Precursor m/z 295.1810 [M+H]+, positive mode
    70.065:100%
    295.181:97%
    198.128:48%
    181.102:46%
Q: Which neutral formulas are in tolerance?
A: C19H22N2O (+1.7 ppm), C14H22F4N2 (+6.2 ppm), C16H26N2OS (-9.7 ppm); 16 CHNOPSFCl formulas within 10 ppm
Q: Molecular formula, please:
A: C19H22N2O
Q: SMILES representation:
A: O=C(NCC(c1ccccc1)c1ccccc1)C1CCCN1
Q: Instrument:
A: Bruker timsTOF Pro 2
Q: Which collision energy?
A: 20 eV
Q: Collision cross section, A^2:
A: 177.2
